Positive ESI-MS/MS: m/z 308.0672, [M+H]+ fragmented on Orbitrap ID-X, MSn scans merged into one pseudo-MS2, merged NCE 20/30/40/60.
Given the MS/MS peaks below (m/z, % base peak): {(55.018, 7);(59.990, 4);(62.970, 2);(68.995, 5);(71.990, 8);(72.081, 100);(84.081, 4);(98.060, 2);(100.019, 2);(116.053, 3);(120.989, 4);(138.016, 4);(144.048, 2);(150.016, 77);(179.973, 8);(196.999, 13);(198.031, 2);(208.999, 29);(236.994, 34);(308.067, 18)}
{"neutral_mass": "307.0602", "formula": "C11H12F3N3O2S", "smiles": "O=C(CSc1nc(=O)cc(C(F)(F)F)[nH]1)N1CCCC1"}
